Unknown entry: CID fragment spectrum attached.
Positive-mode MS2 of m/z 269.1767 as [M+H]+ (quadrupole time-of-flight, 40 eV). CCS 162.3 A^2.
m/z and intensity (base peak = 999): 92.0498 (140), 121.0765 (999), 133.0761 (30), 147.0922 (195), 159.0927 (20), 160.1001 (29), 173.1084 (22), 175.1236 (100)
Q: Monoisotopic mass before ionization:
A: 268.1688
Q: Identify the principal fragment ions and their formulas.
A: 175.1236 C11H15N2+; 147.0922 C9H11N2+; 133.0761 C8H9N2+; 121.0765 C7H9N2+; 92.0498 C6H6N+
Q: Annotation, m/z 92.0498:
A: C6H6N+
Q: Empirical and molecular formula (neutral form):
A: C16H20N4
Q: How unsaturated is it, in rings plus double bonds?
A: 9
Q: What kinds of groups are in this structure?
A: aniline nitrogen; pyridine; piperidine
Q: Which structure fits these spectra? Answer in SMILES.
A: Cc1ccc(N2CCC(Nc3ccccn3)CC2)nc1
